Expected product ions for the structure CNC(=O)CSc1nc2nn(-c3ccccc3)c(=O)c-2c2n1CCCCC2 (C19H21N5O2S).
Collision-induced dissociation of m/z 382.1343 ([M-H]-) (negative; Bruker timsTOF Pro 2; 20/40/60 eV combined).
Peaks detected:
| m/z | rel. int. | ion |
|---|---|---|
| 209.048 | 5 | C11H5N4O- |
| 224.069 | 8 |  |
| 225.078 | 6 | C12H9N4O- |
| 237.078 | 7 | C13H9N4O- |
| 241.019 | 17 | C11H5N4OS- |
| 249.079 | 5 | C14H9N4O- |
| 251.094 | 9 | C14H11N4O- |
| 277.110 | 5 | C16H13N4O- |
| 279.126 | 100 | C16H15N4O- |
| 282.059 | 5 |  |
| 295.121 | 29 |  |
| 308.152 | 33 |  |
| 310.090 | 7 |  |
| 311.097 | 7 | C16H15N4OS- |
| 325.114 | 13 | C17H17N4OS- |
| 382.134 | 75 | C19H20N5O2S- |
